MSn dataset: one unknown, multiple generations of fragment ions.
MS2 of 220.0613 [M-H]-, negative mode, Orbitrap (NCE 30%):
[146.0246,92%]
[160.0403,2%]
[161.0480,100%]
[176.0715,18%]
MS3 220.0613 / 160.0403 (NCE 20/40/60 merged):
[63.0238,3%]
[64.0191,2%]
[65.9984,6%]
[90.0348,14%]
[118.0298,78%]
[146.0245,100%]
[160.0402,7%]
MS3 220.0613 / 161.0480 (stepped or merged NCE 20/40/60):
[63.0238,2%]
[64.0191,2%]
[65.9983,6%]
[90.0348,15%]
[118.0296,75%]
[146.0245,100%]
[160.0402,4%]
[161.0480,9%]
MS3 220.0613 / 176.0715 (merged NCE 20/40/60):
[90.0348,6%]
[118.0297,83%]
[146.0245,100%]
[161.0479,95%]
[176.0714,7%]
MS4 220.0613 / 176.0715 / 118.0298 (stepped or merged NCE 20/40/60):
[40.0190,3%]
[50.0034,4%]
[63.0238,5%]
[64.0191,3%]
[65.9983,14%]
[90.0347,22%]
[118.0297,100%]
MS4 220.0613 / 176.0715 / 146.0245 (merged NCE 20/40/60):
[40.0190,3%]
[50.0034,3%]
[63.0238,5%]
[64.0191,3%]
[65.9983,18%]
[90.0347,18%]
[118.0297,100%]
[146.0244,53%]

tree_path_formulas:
C11H10NO4-, minus C2H4O2 gives C9H6NO2-
C11H10NO4-, minus C2H3O2 gives C9H7NO2-
C11H10NO4-, minus CO2 gives C10H10NO2-, minus C3H6O gives C7H4NO-
C11H10NO4-, minus CO2 gives C10H10NO2-, minus C2H6 gives C8H4NO2-
{"formula": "C11H11NO4", "smiles": "COc1cc2cc(C(=O)O)[nH]c2cc1OC"}
